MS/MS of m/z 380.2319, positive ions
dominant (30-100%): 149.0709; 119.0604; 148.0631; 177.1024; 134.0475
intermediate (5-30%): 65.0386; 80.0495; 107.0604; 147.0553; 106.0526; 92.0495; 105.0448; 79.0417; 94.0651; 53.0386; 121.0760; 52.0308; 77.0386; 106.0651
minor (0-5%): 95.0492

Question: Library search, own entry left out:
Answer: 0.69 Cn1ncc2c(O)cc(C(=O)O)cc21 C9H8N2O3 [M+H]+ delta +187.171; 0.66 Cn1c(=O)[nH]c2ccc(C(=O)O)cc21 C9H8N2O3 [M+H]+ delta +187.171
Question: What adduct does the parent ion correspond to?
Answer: [M+H]+
Question: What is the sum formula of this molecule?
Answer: C23H29N3O2
Question: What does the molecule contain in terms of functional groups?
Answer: aniline nitrogen, urea, benzene ring
Question: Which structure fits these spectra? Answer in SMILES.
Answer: CCN(C)c1ccccc1NC(=O)N1CC2(CCOCC2)C1c1ccccc1
Question: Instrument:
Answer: Orbitrap ID-X, MSn scans merged into one pseudo-MS2
Question: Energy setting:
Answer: merged NCE 20/30/40/60
